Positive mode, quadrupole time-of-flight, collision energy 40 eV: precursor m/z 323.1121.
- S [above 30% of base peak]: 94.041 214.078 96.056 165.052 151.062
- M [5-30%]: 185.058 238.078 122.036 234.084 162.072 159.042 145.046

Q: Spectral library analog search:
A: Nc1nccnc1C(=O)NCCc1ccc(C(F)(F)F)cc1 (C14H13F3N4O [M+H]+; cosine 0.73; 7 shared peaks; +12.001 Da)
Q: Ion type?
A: [M+H]+
Q: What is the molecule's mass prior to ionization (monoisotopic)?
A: 322.1041
Q: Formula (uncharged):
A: C15H13F3N4O
Q: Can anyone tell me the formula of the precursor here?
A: C15H14F3N4O+
Q: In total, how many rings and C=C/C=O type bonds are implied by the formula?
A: 10
Q: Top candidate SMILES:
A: FC(F)(F)c1ccccc1C1CC1NC(=O)c1nccnc1N
Q: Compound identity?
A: 3-amino-N-{2-[2-(trifluoromethyl)phenyl]cyclopropyl}pyrazine-2-carboxamide
